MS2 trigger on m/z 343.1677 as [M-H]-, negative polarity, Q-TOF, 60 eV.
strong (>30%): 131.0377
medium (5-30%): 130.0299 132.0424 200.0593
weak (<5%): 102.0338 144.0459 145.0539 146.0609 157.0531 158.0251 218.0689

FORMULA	C19H24N2O4
GROUPS	amide; alcohol; methoxy; benzene ring; indole; morpholine
SMILES	COc1ccc2[nH]c(C(=O)N3CCOCC3C3CCCC3O)cc2c1
